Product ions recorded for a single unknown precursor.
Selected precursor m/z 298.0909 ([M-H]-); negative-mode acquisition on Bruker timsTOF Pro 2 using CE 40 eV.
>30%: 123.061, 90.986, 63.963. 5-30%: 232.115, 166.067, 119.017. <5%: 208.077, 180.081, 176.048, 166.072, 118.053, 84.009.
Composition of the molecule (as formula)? C14H18FNO3S. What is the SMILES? Cc1cc(F)cc(C)c1C(=O)NCC1CCCS1(=O)=O.
